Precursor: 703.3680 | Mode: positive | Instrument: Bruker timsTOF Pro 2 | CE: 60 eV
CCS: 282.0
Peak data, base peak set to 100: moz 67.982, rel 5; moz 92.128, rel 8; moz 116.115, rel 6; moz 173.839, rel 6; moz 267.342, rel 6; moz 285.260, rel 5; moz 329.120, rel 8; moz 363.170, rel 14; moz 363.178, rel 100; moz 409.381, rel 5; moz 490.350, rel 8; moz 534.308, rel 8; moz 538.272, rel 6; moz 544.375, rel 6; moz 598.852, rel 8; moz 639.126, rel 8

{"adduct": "[2M+Na]+", "formula": "C19H24N4O2", "smiles": "N1(C(=O)COc2cccc(C)c2)CCC(c2n[nH]c(C3CC3)n2)CC1"}
